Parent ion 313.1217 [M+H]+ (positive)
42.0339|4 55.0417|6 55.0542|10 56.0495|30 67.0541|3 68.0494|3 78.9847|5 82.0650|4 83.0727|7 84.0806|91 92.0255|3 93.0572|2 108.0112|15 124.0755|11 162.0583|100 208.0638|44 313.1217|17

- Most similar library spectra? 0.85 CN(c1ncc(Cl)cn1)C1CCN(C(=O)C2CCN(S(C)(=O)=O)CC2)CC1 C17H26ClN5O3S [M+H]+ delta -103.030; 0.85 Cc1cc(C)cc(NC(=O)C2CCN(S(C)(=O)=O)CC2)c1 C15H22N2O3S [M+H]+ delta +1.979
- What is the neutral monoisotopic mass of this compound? 312.1144
- Candidate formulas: C14H20N2O4S (+0.1 ppm), C17H16F4O (+2.2 ppm), C17H19F3S (-4.9 ppm); 24 CHNOPSFCl formulas within 5 ppm
- Deduce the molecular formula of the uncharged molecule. C14H20N2O4S
- Which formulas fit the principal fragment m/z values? 162.0583 C6H12NO2S+; 124.0755 C7H10NO+; 108.0112 C2H6NO2S+; 84.0806 C5H10N+; 83.0727 C5H9N+; 56.0495 C3H6N+; 55.0542 C4H7+; 55.0417 C3H5N+
- Hallmark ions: 84.0806 = tetrahydropyridinium (piperidine type)
- Which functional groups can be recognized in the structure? amide; methoxy; sulfonamide; benzene ring; piperidine
- Any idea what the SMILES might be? COc1ccccc1NC(=O)C1CCCN(S(C)(=O)=O)C1
- Which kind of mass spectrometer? Orbitrap ID-X, MSn scans merged into one pseudo-MS2
- CE: stepped or merged NCE 20/30/40/60
